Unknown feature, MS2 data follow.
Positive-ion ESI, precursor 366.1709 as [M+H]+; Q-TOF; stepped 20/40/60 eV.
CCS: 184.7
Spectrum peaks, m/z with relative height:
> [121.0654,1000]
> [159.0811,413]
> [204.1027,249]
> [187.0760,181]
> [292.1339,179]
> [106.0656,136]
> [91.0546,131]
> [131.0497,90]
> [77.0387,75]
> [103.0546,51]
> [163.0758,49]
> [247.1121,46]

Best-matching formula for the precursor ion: C22H24NO4+. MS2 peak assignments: 204.1027 C12H14NO2+; 159.0811 C11H11O+; 121.0654 C8H9O+. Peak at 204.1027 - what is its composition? C12H14NO2+. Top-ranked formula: C22H23NO4. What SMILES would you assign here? COC(=O)CC(NC(=O)Cc1coc2c(C)c(C)ccc12)c1ccccc1. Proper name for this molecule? methyl 3-[2-(6,7-dimethyl-1-benzofuran-3-yl)acetamido]-3-phenylpropanoate.
